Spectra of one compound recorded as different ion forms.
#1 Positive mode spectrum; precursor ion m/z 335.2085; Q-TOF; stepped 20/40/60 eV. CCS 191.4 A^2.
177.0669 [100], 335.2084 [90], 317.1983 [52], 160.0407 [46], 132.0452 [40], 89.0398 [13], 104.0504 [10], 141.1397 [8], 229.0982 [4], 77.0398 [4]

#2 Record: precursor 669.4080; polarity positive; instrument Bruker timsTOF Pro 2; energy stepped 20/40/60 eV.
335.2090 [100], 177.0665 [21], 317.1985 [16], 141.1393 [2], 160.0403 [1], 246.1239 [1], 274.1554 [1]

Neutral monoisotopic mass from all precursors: 334.2012 from 335.2085 as [M+H]+, 334.2004 from 669.4080 as [2M+H]+.
Question: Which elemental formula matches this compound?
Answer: C17H26N4O3
Question: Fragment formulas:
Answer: from the [M+H]+ precursor, 317.1983 C17H25N4O2+; 177.0669 C9H9N2O2+; 160.0407 C9H6NO2+; 132.0452 C8H6NO+; 89.0398 C7H5+
Question: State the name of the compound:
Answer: ({4-[4-(2-hydroxy-2-methylpropyl)piperazine-1-carbonyl]phenyl}methyl)urea
Question: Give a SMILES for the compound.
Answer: C1CN(C(=O)c2ccc(CNC(N)=O)cc2)CCN1CC(C)(C)O
